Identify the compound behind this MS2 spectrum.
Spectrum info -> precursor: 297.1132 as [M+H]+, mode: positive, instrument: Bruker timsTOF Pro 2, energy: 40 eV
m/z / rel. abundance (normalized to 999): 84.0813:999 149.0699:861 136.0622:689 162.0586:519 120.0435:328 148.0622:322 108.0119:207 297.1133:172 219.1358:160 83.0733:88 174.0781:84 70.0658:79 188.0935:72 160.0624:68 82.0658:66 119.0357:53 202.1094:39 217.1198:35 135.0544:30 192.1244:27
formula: C11H16N6O2S
smiles: CS(=O)(=O)N1CCCC1CNc1ncnc2nc[nH]c12
